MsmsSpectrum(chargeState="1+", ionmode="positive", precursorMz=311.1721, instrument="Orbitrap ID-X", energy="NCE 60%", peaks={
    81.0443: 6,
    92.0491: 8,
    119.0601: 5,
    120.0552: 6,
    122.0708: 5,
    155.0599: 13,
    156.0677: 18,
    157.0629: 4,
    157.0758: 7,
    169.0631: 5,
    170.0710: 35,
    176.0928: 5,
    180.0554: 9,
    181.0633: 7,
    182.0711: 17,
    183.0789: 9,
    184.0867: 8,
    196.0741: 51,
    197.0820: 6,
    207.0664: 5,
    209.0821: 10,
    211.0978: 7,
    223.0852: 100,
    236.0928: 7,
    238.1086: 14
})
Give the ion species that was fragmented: [M+H]+
Neutral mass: 310.1654
Can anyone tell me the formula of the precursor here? C15H19N8+
Interpreted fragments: 122.0708 C6H8N3+; 120.0552 C6H6N3+; 119.0601 C7H7N2+
What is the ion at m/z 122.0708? C6H8N3+
The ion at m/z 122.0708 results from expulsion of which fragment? C9H11N5
Empirical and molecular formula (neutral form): C15H18N8
In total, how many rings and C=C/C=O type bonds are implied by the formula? 11
Which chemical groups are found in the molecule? tertiary amine; aniline nitrogen; benzene ring; pyrimidine
Compound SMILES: CNc1ncc(-c2nnnn2-c2ccccc2)c(CN(C)C)n1
